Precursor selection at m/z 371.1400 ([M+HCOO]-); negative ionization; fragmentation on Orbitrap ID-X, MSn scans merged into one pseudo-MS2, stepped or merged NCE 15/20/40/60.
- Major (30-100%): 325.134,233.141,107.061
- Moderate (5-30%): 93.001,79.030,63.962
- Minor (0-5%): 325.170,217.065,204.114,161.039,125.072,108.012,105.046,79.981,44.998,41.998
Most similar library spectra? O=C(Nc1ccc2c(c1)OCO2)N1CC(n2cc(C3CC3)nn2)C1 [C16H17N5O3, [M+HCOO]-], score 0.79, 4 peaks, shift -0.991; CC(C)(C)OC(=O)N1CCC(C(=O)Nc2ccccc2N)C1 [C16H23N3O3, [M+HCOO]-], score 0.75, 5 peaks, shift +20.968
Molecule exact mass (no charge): 326.1413
Which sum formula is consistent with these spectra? C14H22N4O3S
Major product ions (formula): 325.134 C14H21N4O3S-, 233.141 C12H17N4O-, 107.061 C6H7N2-
SMILES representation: CCc1ncncc1C(=O)NC1CCN(S(=O)(=O)CC)CC1
